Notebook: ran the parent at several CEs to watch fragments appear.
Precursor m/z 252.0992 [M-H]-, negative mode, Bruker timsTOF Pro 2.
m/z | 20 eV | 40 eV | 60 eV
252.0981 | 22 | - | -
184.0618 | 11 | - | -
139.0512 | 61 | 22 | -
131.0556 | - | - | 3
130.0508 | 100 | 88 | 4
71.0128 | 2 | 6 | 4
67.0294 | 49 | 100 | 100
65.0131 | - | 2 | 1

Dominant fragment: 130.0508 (C5H8NO3-) at low energy, 67.0294 (C3H3N2-) at high energy.
FRAGMENTS	184.0618 C8H10NO4-; 130.0508 C5H8NO3-; 67.0294 C3H3N2-
FORMULA	C11H15N3O4
SMILES	O=C(O)C1COCCN1C(=O)CCn1cccn1
